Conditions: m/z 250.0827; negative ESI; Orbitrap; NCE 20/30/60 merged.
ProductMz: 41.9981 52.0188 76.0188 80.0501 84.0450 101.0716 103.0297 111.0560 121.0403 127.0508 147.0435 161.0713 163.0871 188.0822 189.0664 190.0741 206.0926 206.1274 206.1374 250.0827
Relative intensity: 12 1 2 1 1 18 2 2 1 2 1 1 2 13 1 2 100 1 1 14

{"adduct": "[M-H]-", "formula": "C11H13N3O4", "fragments": "206.0926 C10H12N3O2-; 188.0822 C10H10N3O-; 101.0716 C4H9N2O-; 41.9981 CNO-", "neutral_losses": "CO2 (carbon dioxide) to 206.0926", "smiles": "CC(C)(NC(=O)c1ccc(C(=O)O)cn1)C(N)=O"}
